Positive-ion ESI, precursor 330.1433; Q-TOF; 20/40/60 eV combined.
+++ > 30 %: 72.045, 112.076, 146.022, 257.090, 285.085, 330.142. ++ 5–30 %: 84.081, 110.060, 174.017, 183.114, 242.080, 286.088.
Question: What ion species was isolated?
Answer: [M+H]+
Question: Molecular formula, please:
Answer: C15H18F3N3O2
Question: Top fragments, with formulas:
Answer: 285.085 C13H12F3N2O2+, 257.090 C12H12F3N2O+, 242.080 C12H11F3NO+, 183.114 C9H15N2O2+, 146.022 C6H3F3N+, 112.076 C6H10NO+, 84.081 C5H10N+, 72.045 C3H6NO+
Question: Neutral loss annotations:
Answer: C2H7N (dimethylamine or ethylamine) to 285.085
Question: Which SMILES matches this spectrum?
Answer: Fc1cc(F)c(F)cc1NC(=O)C1CCN(C(=O)N(C)C)CC1
